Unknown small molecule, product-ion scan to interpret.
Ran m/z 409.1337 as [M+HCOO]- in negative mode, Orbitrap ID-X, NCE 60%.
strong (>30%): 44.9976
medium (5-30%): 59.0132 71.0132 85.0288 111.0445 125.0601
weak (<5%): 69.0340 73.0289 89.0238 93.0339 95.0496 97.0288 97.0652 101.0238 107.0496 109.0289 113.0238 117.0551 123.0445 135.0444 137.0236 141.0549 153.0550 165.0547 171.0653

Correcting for [M+HCOO]-, the parent compound comes out at 409.1337 - 44.9982 = 364.1355 Da.
Tolerance 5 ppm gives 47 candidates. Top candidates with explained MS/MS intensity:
C12H16N10O4 -0.3 ppm, 100%
C19H24O5S +2.9 ppm, 100%
C11H20N6O8 +3.4 ppm, 100%
C15H24O10 -4.0 ppm, 100%
Parsimony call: C15H24O10 (-4.0 ppm, RDBE 4) beats C12H16N10O4, which covers the fragments equally but needs more heteroatom kinds.
Product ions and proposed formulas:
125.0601 C7H9O2-, loss of C9H16O10
111.0445 C6H7O2-, loss of C10H18O10
71.0132 C3H3O2-, loss of C13H22O10
59.0132 C2H3O2-, loss of C14H22O10; acetate or sugar cross-ring ion
44.9976 CHO2-, loss of C15H24O10
Likely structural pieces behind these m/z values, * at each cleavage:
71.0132 *C1OC1(*)CO
Spectrum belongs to Dihydrocatalpol (C15H24O10); structure given as OCC1OC(OC2OCCC3C(O)C4OC4(CO)C23)C(O)C(O)C1O.
Remember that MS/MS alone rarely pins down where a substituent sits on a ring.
